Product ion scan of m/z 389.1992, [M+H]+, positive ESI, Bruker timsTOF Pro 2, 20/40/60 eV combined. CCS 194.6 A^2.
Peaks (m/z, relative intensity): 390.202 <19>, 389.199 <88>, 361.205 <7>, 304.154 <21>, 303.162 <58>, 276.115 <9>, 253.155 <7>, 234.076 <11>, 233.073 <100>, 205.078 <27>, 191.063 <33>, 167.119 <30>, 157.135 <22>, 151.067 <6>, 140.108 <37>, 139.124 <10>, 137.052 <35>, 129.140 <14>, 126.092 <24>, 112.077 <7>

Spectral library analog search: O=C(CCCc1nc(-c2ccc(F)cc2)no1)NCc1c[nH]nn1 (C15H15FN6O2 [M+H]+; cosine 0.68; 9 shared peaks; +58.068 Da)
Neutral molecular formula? C20H25FN4O3
Annotated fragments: 303.162 C16H20FN4O+; 233.073 C12H10FN2O2+; 191.063 C10H8FN2O+; 140.108 C8H14NO+; 137.052 C7H6FN2+
Neutral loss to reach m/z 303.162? C4H6O2
Can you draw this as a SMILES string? CCN1CCN(C(=O)CCCc2nc(-c3ccc(F)cc3)no2)C(C)(C)C1=O
